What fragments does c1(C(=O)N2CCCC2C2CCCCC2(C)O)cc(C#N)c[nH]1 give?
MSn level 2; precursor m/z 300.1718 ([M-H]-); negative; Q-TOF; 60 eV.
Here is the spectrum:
{"peaks": {"89.0140": [4, "C5HN2-"], "90.0221": [100, "C5H2N2-"], "91.0298": [47, "C5H3N2-"], "104.0375": [6, "C6H4N2-"], "117.0456": [3, "C7H5N2-"], "118.0168": [17, "C6H2N2O-"], "134.0352": [3, "C6H4N3O-"], "158.0360": [4, "C8H4N3O-"], "160.0514": [5, "C8H6N3O-"], "186.0669": [9, "C10H8N3O-"]}}
CCS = 173.3
